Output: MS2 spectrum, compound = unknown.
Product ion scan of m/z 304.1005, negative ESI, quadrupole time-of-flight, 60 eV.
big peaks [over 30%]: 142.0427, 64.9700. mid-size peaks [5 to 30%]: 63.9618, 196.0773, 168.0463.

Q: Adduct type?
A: [M-H]-
Q: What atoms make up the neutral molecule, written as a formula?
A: C16H19NO3S
Q: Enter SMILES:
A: C=CCNS(=O)(=O)c1ccc(OCCC)c2ccccc12
